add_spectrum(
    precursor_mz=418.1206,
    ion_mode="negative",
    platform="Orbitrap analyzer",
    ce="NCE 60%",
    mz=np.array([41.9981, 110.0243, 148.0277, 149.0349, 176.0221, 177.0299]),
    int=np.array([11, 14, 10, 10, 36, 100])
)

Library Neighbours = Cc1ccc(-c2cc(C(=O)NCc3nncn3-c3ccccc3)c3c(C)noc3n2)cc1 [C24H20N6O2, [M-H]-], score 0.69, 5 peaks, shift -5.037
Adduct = [M-H]-
Neutral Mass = 419.1293
Formula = C20H19F2N3O5
Fragments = 177.0299 C8H5N2O3-, 176.0221 C8H4N2O3-, 110.0243 C5H4NO2-
Class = Pyridinecarboxylic acids and derivatives
Smiles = CC1CCOC2Cn3cc(C(=O)NCc4ccc(F)cc4F)c(=O)c(O)c3C(=O)N12
Name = Dolutegravir
